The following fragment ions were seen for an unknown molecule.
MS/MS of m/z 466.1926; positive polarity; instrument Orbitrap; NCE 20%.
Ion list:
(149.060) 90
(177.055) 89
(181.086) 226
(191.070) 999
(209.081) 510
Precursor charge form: [M+NH4]+. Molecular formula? C19H28O12. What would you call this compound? 8-O-Acetyl shanzhiside methyl ester. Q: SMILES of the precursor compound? C1(O)CC(C)(OC(C)=O)C2C(OC3OC(CO)C(O)C(O)C3O)OC=C(C(=O)OC)C12.
